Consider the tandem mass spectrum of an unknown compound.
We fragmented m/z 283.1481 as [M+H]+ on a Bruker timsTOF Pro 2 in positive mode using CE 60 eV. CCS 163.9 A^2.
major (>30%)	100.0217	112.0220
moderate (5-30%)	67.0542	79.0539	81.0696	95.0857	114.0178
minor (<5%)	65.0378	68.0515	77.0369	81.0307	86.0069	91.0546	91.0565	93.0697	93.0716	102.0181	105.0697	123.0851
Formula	C14H22N2O2S
Smiles	CN(CCc1nccs1)C(=O)CC1(O)CCCCC1
